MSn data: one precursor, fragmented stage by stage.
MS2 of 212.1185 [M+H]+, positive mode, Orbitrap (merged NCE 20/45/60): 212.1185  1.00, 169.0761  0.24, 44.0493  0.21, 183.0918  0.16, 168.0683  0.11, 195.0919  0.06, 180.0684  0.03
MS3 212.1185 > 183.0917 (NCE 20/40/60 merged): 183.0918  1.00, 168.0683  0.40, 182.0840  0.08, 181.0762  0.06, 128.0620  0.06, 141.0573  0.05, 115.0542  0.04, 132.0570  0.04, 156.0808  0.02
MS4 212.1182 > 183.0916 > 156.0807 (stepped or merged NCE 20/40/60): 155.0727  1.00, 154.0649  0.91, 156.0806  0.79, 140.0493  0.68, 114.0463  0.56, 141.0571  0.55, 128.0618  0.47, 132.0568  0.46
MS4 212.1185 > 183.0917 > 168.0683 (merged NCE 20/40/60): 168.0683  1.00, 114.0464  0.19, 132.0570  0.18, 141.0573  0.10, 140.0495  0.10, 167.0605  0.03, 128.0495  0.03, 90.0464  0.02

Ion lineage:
C13H14N3+ -(CH3N)-> C12H11N2+ -(CHN)-> C11H10N+
C13H14N3+ -(CH3N)-> C12H11N2+ -(CH3)-> C11H8N2+
Write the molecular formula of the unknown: C13H13N3. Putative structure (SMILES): c1cnc2cc3c(cc2n1)C1CNCC3C1. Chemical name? Varenicline.
